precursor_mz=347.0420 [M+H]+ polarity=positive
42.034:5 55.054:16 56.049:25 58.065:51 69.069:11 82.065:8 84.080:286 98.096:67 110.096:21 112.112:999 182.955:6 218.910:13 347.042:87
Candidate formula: C13H19BrN2O2S
What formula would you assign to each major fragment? 112.112 C7H14N+, 98.096 C6H12N+, 84.080 C5H10N+, 58.065 C3H8N+
What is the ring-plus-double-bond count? 5
Structure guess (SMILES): CCN1CCCC1CNS(=O)(=O)c1ccc(Br)cc1
Instrument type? Orbitrap ID-X
Energy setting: NCE 45%
